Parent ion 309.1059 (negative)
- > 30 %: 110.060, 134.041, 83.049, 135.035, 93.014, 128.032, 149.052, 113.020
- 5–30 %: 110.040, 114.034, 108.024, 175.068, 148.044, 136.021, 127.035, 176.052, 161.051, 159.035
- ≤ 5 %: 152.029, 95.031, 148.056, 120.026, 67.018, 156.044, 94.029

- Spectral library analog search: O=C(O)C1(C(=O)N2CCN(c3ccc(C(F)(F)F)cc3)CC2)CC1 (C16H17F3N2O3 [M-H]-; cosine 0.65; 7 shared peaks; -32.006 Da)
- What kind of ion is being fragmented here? [M-H]-
- What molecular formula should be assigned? C15H16F2N2O3
- RDBE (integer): 8
- Proposed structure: O=C(O)C1(C(=O)N2CCN(c3cc(F)ccc3F)CC2)CC1
- Instrument: Bruker timsTOF Pro 2
- Collision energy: 60 eV
- CCS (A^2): 183.7
